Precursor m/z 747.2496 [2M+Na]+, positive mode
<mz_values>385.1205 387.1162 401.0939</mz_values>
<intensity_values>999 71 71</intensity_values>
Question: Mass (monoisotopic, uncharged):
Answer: 362.1300
Question: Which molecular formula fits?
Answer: C18H22N2O4S
Question: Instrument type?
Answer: Bruker timsTOF Pro 2
Question: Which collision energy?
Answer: 20 eV
Question: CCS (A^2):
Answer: 269.2
